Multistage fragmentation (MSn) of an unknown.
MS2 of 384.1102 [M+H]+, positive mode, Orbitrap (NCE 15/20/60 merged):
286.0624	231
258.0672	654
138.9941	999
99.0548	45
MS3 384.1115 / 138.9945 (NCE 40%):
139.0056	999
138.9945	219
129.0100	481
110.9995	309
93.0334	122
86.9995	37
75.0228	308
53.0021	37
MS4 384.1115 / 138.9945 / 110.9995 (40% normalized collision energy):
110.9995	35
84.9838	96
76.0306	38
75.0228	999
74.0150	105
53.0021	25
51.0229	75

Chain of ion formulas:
C20H19ClN3O3+, minus C13H15N3O2 gives C7H4ClO+, minus CO gives C6H4Cl+
{"formula": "C20H18ClN3O3", "smiles": "Cc1cc(NC(=O)C(Cc2ccccc2)NC(=O)c2ccccc2Cl)no1"}
